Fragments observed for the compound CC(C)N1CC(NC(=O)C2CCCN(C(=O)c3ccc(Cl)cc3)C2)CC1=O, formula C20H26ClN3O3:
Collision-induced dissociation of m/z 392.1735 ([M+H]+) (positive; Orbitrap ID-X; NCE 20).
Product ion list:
• 126.0911 — 757 (C7H12NO+)
• 138.9947 — 185 (C7H4ClO+)
• 143.1179 — 27 (C7H15N2O+)
• 222.0682 — 36 (C12H13ClNO+)
• 236.1759 — 341 (C13H22N3O+)
• 250.0631 — 999 (C13H13ClNO2+)
• 267.0896 — 528 (C13H16ClN2O2+)
• 392.1736 — 646 (C20H27ClN3O3+)
